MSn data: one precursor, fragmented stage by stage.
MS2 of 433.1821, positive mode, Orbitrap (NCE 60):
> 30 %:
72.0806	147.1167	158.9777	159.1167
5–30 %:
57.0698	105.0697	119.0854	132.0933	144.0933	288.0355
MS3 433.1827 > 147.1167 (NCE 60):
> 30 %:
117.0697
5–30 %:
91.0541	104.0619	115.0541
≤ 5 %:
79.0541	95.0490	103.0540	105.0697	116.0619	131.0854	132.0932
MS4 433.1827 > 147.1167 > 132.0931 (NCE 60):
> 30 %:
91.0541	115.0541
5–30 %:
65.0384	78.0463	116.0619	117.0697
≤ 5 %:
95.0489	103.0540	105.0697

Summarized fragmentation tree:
C22H30ClN4OS+ -(C11H15ClN4OS)-> C11H15+ -(CH3)-> C10H12+
1. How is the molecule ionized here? [M+H]+
2. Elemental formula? C22H29ClN4OS
3. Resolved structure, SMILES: CSc1ncc(Cl)c(C(=O)NCC(c2ccc(C(C)(C)C)cc2)N2CCCC2)n1
